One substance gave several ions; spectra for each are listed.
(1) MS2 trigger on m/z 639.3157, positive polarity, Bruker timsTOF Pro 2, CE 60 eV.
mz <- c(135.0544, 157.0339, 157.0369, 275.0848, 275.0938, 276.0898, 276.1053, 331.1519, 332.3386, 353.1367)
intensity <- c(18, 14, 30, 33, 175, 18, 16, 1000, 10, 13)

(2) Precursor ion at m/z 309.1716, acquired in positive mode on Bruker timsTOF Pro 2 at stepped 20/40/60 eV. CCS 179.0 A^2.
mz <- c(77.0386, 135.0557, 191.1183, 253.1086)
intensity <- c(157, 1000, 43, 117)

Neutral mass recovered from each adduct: 308.1632 from 639.3157 as [2M+Na]+; 308.1643 from 309.1716 as [M+H]+.
{"formula": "C18H20N4O", "fragments": "from the [M+H]+ precursor, 253.1086 C14H13N4O+; 191.1183 C11H15N2O+; 135.0557 C7H7N2O+; 77.0386 C6H5+", "smiles": "CC(C)(C)n1nc(C(=O)Nc2ccccc2C#N)cc1C1CC1"}
